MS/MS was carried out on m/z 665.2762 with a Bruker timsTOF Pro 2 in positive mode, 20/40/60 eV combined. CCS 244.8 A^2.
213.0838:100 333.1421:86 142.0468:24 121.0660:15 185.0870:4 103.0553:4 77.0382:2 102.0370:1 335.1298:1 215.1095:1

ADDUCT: [2M+H]+
FORMULA: C18H18F2N2O2
DIAGNOSTIC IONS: 77.0382 = phenyl
SMILES: c1cccc(C(CO)NC2CCN(c3c(F)cccc3F)C2=O)c1
